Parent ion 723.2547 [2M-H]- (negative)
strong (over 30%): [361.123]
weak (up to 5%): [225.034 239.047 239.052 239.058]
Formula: C18H22N2O4S
Putative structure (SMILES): CC(NC(=O)Cc1ccc(C)c(OC)c1)c1cccc(S(N)(=O)=O)c1
MS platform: Bruker timsTOF Pro 2
CE: 40 eV
CCS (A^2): 256.0
